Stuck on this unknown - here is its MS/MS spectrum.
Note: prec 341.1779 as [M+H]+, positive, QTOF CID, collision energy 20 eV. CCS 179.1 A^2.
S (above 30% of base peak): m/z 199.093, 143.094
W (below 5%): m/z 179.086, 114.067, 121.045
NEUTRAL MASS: 340.1699
PRECURSOR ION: C19H22FN4O+
FRAGMENTS: 199.093 C14H12F+, 143.094 C5H11N4O+
FORMULA: C19H21FN4O
RDBE: 11
GROUPS: secondary amine; benzene ring; aryl fluoride
SMILES: CN(C)c1noc(CNC(Cc2ccccc2)c2ccccc2F)n1
NAME: 5-({[1-(2-fluorophenyl)-2-phenylethyl]amino}methyl)-N,N-dimethyl-1,2,4-oxadiazol-3-amine
